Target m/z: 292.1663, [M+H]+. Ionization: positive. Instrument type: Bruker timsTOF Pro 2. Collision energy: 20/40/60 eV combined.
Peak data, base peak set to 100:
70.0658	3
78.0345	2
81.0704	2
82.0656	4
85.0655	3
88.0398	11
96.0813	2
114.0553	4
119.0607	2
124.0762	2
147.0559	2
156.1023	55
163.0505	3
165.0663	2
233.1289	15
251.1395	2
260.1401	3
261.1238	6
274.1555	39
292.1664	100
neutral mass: 291.1583
formula: C15H21N3O3
rdbe: 7
groups: amide, methoxy, pyridine, piperidine
smiles: CNC(=O)c1ccc(C(=O)N2CCC(C)(OC)CC2)cn1
